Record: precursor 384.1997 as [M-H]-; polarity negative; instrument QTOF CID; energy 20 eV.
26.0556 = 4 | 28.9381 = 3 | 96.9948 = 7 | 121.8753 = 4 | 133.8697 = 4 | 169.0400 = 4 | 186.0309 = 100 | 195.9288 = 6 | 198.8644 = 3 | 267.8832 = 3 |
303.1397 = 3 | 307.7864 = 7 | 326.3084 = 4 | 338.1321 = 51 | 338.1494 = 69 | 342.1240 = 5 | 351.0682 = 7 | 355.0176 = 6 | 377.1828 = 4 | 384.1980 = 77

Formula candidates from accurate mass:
C20H32FNO3S (-4.5 ppm), C18H26F3N5O (-5.1 ppm), C17H29FN5O2P (+7.0 ppm), C16H31F3N3O2P (-9.4 ppm); 55 CHNOPSFCl formulas within 10 ppm
Formula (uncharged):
C18H26F3N5O
Enter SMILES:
C(=O)(NCc1nnc2ccc(C(F)(F)F)cn12)N(CC(C)C)CC(C)(C)C
